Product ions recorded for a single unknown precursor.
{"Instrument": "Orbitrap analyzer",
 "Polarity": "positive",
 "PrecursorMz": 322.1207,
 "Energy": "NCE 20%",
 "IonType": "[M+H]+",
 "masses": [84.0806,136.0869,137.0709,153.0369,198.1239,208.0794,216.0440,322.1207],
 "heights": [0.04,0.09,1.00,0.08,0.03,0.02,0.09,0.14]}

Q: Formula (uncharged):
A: C15H19N3O3S
Q: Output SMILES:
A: Cc1ccc(S(=O)(=O)NCCCn2ncccc2=O)c(C)c1
